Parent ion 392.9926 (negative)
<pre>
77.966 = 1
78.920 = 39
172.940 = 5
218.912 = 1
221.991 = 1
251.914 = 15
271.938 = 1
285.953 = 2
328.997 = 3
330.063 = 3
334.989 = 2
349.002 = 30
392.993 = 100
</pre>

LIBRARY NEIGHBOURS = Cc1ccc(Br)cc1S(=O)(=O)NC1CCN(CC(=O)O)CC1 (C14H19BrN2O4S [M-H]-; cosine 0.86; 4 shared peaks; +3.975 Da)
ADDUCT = [M-H]-
NEUTRAL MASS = 393.9998
FORMULA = C13H16BrFN2O4S
PRECURSOR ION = C13H15BrFN2O4S-
FRAGMENTS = 349.002 C12H15BrFN2O2S-, 251.914 C6H4BrFNO2S-, 172.940 C6H3BrF-, 78.920 Br-
NEUTRAL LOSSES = CO2 (carbon dioxide) to 349.002
SMILES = c1(F)ccc(Br)cc1S(=O)(=O)NC1CCN(CC(=O)O)CC1
INSTRUMENT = Bruker timsTOF Pro 2
COLLISION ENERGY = 20/40/60 eV combined
CCS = 178.7
